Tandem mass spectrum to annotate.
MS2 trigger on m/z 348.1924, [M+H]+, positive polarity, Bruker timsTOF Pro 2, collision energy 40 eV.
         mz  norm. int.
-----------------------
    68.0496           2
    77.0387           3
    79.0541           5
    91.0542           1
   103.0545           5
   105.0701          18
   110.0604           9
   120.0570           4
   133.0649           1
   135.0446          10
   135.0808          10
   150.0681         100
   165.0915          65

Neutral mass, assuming [M+H]+: 348.1924 - 1.0073 = 347.1851 Da.
formula_candidates=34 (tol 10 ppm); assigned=C18H25N3O4; error=+1.8 ppm; rdbe=8
So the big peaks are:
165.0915 C10H13O2+, loss of C8H13N3O2
150.0681 C7H8N3O+, loss of C11H18O3
135.0808 C9H11O+, loss of C9H15N3O3
135.0446 C8H7O2+, loss of C10H19N3O2
105.0701 C8H9+, loss of C10H17N3O4
The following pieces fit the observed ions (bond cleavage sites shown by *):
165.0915 *C(C)c1cc(OC)ccc1OC
135.0446 *c1cc(OC)ccc1OC
Solution: 1-[1-(2,5-dimethoxyphenyl)ethyl]-3-[(3,5-dimethyl-1,2-oxazol-4-yl)methyl]-3-methylurea (C18H25N3O4), SMILES COc1ccc(OC)c(C(C)NC(=O)N(C)Cc2c(C)noc2C)c1.
